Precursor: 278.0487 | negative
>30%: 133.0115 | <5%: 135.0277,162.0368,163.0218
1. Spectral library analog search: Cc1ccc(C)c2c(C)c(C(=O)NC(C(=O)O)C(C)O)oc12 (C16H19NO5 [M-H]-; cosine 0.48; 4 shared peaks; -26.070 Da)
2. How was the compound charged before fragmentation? [M-H]-
3. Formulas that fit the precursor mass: C13H13NO4S (-2.0 ppm), C8H16F3NO2S2 (-5.3 ppm), C14H9N5S (-6.8 ppm), C11H12F3NO2S (+6.8 ppm); 33 CHNOPSFCl formulas within 10 ppm
4. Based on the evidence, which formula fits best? C13H13NO4S
5. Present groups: carboxylic acid, amide, alcohol, benzene ring, thiophene
6. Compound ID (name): 3-[(1-benzothiophen-3-yl)formamido]-2-hydroxy-2-methylpropanoic acid
7. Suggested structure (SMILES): CC(O)(CNC(=O)c1csc2ccccc12)C(=O)O
8. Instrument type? Bruker timsTOF Pro 2
9. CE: 60 eV
10. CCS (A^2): 174.8
